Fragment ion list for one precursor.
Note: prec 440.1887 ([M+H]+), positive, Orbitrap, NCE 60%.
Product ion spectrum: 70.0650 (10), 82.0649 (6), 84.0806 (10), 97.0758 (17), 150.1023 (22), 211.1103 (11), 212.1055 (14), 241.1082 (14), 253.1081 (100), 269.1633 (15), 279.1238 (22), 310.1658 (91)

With [M+H]+ as the ion type, we get M = 440.1887 - 1.0073 = 439.1814.
The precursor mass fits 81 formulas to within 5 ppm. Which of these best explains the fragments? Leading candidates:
C20H27ClF5N3 +0.1 ppm, 100%
C18H24ClF2N9 +0.7 ppm, 100%
C23H23F2N5O2 -1.3 ppm, 100%
C26H22FN5O +1.3 ppm, 100%
Spectrum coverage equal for C23H23F2N5O2 and C20H27ClF5N3. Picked C23H23F2N5O2, -1.3 ppm, RDBE 14.
What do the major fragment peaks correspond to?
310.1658 C17H20N5O+, loss of C6H4F2O
279.1238 C16H15N4O+, loss of C7H9F2NO
253.1081 C14H13N4O+, loss of C9H11F2NO
241.1082 C13H13N4O+, loss of C10H11F2NO
212.1055 C12H12N4+, loss of C11H12F2NO2
211.1103 C13H13N3+, loss of C10H11F2N2O2
150.1023 C8H12N3+, loss of C15H12F2N2O2
97.0758 C5H9N2+, loss of C18H15F2N3O2
84.0806 C5H10N+, loss of C18H14F2N4O2
Cleaved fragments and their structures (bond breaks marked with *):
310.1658 *CC(=O)Nc1cccc(-c2ccc(N3CCN(C)CC3)nn2)c1
97.0758 *N1CCN(C)CC1
84.0806 *CCN(C)CC*
Candidate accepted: CN1CCN(c2ccc(-c3cccc(NC(=O)COc4ccc(F)cc4F)c3)nn2)CC1, C23H23F2N5O2.
